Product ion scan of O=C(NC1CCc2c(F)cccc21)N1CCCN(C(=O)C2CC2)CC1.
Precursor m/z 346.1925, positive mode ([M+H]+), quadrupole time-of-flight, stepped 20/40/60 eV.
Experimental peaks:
high [over 30%]: m/z 101.108	127.087	135.061	169.134	195.113	212.140
mid [5 to 30%]: m/z 69.034	109.045	115.055	126.092	133.045
low [up to 5%]: m/z 84.081	99.092	144.114
